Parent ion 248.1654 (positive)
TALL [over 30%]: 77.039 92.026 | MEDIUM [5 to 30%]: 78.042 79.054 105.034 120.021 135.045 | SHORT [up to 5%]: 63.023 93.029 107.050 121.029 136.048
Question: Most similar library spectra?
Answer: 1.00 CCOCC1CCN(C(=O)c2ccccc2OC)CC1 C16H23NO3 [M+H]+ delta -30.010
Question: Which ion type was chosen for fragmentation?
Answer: [M+H]+
Question: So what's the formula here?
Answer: C15H21NO2
Question: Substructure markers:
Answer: 135.045 = methylenedioxybenzyl or methoxybenzoyl, 105.034 = benzoyl, 77.039 = phenyl
Question: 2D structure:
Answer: COc1ccccc1C(=O)NCC1CCCCC1
Question: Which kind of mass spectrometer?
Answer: Bruker timsTOF Pro 2
Question: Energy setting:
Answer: 60 eV
Question: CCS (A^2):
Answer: 160.8
